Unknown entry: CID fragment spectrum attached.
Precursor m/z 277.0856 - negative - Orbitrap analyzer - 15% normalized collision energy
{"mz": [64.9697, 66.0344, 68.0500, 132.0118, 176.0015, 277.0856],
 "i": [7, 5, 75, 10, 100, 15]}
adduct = [M-H]-
neutral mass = 278.0936
precursor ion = C10H17N2O5S-
fragments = 176.0015 C5H6NO4S-; 132.0118 C4H6NO2S-; 68.0500 C4H6N-; 66.0344 C4H4N-; 64.9697 HO2S-
formula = C10H18N2O5S
smiles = C=CCC(NS(=O)(=O)N1CCOC(C)C1)C(=O)O
